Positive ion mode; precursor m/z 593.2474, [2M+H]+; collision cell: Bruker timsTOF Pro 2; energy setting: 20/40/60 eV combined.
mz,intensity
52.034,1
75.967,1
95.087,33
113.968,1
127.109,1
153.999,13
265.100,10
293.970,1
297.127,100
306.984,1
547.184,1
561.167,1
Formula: C14H20N2O3S
Fragments: 265.100 C13H17N2O2S+; 95.087 C7H11+
Groups: amide, methoxy, thiophene
Smiles: COC1(C)CC(NC(=O)c2cc(C(N)=O)cs2)C1(C)C
